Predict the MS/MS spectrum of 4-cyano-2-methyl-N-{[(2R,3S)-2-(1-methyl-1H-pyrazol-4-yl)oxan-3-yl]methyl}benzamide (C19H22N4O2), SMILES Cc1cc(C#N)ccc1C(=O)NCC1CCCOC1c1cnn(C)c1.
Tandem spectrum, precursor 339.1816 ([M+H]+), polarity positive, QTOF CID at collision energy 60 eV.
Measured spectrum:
77.0385 17 (C6H5+)
79.0544 13 (C6H7+)
89.0385 27 (C7H5+)
91.0546 12 (C7H7+)
93.0570 18 (C6H7N+)
94.0653 47 (C6H8N+)
95.0606 87 (C5H7N2+)
106.0652 17 (C7H8N+)
107.0729 16 (C7H9N+)
108.0808 35 (C7H10N+)
116.0498 100 (C8H6N+)
119.0606 30 (C7H7N2+)
120.0683 32 (C7H8N2+)
121.0759 18 (C7H9N2+)
135.0921 39 (C8H11N2+)
144.0450 39 (C9H6NO+)
Ion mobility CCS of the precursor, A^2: 192.4
